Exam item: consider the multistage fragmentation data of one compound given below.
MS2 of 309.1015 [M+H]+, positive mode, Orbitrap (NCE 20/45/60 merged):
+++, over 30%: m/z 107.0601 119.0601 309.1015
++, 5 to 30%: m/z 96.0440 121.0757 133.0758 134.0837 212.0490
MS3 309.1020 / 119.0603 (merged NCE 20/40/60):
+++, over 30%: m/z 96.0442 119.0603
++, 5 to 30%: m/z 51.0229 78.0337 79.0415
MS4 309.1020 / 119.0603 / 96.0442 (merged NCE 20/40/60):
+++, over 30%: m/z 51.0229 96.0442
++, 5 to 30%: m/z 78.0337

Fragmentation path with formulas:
C13H17N4O3S+, minus C6H10N2O3S gives C7H7N2+
{"formula": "C13H16N4O3S", "smiles": "Cc1noc(C)c1S(=O)(=O)NC1CN(c2ccccn2)C1"}
